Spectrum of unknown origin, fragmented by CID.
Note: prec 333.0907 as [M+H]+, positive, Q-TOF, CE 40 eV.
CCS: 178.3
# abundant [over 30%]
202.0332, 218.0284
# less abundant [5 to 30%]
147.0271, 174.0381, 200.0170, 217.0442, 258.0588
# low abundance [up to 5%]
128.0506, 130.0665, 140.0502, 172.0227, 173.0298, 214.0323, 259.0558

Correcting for [M+H]+, the parent compound comes out at 333.0907 - 1.0073 = 332.0834 Da.
Q: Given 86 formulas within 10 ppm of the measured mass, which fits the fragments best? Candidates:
C8H18ClFN6O3S +0.2 ppm, 97%
C10H15F3N2O7 +0.9 ppm, 89%
C16H16N2O4S +1.0 ppm, 100%
C11H23Cl2N2O3P +3.3 ppm, 90%
C10H17N6O3PS +4.1 ppm, 100%
Fragment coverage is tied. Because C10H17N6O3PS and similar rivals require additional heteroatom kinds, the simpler C16H16N2O4S is chosen (+1.0 ppm; RDBE 10).
Consistent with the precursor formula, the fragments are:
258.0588 C14H12NO2S+, loss of C2H5NO2
218.0284 C11H8NO2S+, loss of C5H9NO2
217.0442 C11H9N2OS+, loss of C5H8O3
202.0332 C11H8NOS+, loss of C5H9NO3
200.0170 C11H6NOS+, loss of C5H11NO3
174.0381 C10H8NS+, loss of C6H9NO4
173.0298 C10H7NS+, loss of C6H10NO4
128.0506 C9H6N+, loss of C7H11NO4S
Product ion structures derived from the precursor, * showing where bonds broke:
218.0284 *Cc1cccc(-c2nc(C(=O)O)cs2)c1
202.0332 *Cc1cccc(-c2nc(C(*)=O)cs2)c1
200.0170 *Cc1cccc(-c2nc(C(*)=O)cs2)c1
174.0381 *Cc1cccc(-c2nc(*)cs2)c1
This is 2-(3-{[(oxolan-2-yl)formamido]methyl}phenyl)-1,3-thiazole-4-carboxylic acid (C16H16N2O4S): O=C(O)c1csc(-c2cccc(CNC(=O)C3CCCO3)c2)n1
